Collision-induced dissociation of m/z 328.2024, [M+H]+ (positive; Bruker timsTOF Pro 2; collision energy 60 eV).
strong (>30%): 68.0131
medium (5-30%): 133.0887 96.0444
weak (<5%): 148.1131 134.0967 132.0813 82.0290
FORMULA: C19H25N3O2
SMILES: CCc1noc(C)c1C(=O)N1CCN(c2cccc(C)c2C)CC1
NAME: 1-(2,3-dimethylphenyl)-4-(3-ethyl-5-methyl-1,2-oxazole-4-carbonyl)piperazine
